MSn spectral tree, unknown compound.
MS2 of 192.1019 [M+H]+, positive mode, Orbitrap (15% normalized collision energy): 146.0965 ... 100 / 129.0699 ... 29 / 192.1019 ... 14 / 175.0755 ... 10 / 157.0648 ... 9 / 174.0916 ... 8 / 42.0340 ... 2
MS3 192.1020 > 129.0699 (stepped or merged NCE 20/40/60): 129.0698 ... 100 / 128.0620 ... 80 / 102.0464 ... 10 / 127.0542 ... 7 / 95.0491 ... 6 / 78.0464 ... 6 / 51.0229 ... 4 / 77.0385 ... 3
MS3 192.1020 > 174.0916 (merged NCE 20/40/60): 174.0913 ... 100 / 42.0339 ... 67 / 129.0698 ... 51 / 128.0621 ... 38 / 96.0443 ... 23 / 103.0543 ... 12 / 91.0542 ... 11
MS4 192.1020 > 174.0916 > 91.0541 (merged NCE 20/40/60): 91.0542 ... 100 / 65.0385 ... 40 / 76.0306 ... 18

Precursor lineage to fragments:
C11H14NO2+ -(CH5NO2)-> C10H9+
C11H14NO2+ -(H2O)-> C11H12NO+ -(C4H5NO)-> C7H7+
Predicted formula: C11H13NO2
Can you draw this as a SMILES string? NC1(C(=O)O)CC(c2ccccc2)C1
